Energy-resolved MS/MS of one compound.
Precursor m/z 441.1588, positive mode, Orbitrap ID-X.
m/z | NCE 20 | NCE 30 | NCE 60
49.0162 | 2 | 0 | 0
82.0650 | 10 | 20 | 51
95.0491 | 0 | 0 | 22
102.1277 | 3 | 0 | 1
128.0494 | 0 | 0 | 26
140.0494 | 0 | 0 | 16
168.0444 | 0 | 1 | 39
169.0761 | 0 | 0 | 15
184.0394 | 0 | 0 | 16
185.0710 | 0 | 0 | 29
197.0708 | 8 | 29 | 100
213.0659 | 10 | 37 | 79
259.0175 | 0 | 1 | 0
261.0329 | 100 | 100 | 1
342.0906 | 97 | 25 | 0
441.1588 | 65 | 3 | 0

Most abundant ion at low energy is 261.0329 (C12H9N2O3S+); at high energy it is 197.0708 (C12H9N2O+).
Ion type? [M+H]+. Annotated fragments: 342.0906 C17H16N3O3S+; 261.0329 C12H9N2O3S+; 197.0708 C12H9N2O+; 169.0761 C11H9N2+; 95.0491 C6H7O+; 82.0650 C5H8N+. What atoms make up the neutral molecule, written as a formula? C22H24N4O4S. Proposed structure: O=C1CCCCN1C1CCN(S(=O)(=O)c2cnc3onc(-c4ccccc4)c3c2)CC1.
